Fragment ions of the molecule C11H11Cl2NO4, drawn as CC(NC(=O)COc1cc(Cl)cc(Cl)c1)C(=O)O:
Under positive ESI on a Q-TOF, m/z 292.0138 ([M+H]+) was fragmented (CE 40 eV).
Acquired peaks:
strong	111.000 [C6H4Cl+]; 144.961 [C6H3Cl2+]; 146.976 [C6H5Cl2+]; 174.972 [C7H5Cl2O+]
medium	108.984 [C6H2Cl+]
CCS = 167.6
